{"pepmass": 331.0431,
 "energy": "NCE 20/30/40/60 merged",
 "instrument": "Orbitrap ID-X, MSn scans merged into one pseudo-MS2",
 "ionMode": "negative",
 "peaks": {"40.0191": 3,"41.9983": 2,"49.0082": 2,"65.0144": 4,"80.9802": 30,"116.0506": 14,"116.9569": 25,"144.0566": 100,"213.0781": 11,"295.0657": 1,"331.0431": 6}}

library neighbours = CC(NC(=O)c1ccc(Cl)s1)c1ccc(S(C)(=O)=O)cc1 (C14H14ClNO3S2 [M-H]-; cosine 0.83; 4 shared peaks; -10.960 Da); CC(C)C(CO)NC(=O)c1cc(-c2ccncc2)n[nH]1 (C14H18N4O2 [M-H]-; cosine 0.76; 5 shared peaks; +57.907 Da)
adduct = [M-H]-
neutral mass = 332.0499
candidate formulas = C12H16N2O5S2 (+0.9 ppm), C9H17O11P (-1.4 ppm), C15H13ClN4OS (+1.6 ppm), C13H6F6N4 (+2.1 ppm), C12H11ClF2N4O3 (+4.8 ppm); 50 CHNOPSFCl formulas within 5 ppm
formula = C15H13ClN4OS
fragments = 213.0781 C11H9N4O-; 144.0566 C8H6N3-; 116.9569 C4H2ClS-; 80.9802 C4HS-; 65.0144 C3HN2-; 40.0191 C2H2N-
rdbe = 11
smiles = O=C(NCCn1ccc(-c2ccncc2)n1)c1ccc(Cl)s1
